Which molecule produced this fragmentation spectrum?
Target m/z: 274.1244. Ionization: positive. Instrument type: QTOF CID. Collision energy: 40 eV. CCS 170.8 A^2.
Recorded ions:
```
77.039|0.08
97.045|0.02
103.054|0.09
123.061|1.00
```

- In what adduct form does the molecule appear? [M+H]+
- Write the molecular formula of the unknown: C16H16FNO2
- Output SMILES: Cc1cc(CNCc2ccc(C(=O)O)cc2)ccc1F
